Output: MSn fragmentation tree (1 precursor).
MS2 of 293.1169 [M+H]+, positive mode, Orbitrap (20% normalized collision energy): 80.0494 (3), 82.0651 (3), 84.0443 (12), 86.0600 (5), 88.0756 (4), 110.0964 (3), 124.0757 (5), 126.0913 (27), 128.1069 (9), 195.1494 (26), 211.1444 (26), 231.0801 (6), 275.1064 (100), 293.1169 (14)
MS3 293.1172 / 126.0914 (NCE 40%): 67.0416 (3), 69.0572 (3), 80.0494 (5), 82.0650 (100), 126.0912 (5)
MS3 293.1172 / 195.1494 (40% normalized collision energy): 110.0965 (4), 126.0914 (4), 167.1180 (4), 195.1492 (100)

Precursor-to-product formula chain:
C11H21N2O5S+, minus C4H9NO4S gives C7H12NO+
{"formula": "C11H20N2O5S", "smiles": "C(=O)(O)CCC1CCN(S(=O)(=O)N2CCOCC2)C1"}
